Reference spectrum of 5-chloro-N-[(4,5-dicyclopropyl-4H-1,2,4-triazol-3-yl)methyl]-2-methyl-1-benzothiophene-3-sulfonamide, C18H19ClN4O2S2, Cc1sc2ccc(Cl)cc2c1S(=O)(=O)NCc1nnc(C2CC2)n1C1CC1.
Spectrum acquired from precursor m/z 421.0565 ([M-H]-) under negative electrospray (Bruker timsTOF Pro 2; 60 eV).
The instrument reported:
63.962 8 O2S-
64.970 11 HO2S-
77.966 5 NO2S-
81.046 100
121.066 4
130.997 2 C8H3S-
135.068 9 C6H7N4-
137.082 12 C6H9N4-
142.974 3
166.973 15 C8H4ClS-
179.979 52
180.988 80 C9H6ClS-
183.004 61 C9H8ClS-
195.996 3
259.960 29 C9H7ClNO2S2-
